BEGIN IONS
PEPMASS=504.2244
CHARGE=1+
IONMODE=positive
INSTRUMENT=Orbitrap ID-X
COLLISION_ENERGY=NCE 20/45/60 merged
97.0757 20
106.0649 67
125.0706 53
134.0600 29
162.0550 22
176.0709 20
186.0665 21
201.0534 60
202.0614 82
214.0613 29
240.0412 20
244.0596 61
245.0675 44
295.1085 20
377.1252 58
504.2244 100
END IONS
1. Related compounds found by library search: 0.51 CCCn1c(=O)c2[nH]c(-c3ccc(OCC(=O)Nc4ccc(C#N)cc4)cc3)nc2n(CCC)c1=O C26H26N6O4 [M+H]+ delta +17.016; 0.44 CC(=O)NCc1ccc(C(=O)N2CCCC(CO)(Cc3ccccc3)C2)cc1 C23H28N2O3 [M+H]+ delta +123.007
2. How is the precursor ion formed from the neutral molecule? [M+H]+
3. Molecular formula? C27H29N5O5
4. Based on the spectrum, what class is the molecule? Organooxygen compounds / Carbonyl compounds
5. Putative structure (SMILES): CCCn1c(=O)c2[nH]c(-c3ccc(OCC(=O)Nc4ccc(C(C)=O)cc4)cc3)nc2n(CCC)c1=O
